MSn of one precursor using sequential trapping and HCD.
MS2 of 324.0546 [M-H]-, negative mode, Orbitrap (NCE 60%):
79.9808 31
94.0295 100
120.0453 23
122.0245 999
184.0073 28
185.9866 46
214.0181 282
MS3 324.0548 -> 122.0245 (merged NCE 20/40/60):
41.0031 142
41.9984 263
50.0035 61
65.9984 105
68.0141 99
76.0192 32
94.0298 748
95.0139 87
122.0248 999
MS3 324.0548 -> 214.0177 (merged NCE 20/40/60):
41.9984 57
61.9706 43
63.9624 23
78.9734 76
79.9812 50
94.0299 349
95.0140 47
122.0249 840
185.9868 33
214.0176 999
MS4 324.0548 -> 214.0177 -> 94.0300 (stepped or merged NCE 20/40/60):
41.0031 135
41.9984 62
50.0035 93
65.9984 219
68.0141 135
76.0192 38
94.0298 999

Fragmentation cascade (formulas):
C14H14NO6S- -(C6H6O2)-> C8H8NO4S- -(C3H4O3S)-> C5H4NO-
- Candidate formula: C14H15NO6S
- Translate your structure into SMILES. C1COc2cc(S(=O)(=O)NC3C=CC(C(=O)O)C3)ccc2O1
